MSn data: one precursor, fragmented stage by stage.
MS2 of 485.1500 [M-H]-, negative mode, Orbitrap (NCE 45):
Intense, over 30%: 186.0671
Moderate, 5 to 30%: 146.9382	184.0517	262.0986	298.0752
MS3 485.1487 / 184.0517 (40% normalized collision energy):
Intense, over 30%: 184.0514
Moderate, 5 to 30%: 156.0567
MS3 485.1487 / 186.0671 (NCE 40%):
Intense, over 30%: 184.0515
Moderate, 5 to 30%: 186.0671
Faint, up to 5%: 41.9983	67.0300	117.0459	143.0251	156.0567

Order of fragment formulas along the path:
C26H22ClN6O2-, minus C16H14ClN3O gives C10H8N3O-
- Formula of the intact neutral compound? C26H23ClN6O2
- Canonical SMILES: O=C(Nc1ccc(C2=NCCN2)cc1)c1ccc(C(=O)Nc2ccc(C3=NCCN3)cc2)c(Cl)c1
- Which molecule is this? Wander
